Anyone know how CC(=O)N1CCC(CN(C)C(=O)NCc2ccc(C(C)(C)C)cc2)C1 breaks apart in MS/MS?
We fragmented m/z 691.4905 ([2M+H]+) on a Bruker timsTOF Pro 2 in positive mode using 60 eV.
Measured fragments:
Minor (≤ 5 %)	115.1234,119.0857,132.0939,346.2474
Moderate (5–30 %)	141.1030
Major (> 30 %)	147.1174,157.1343
Collision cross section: 270.6
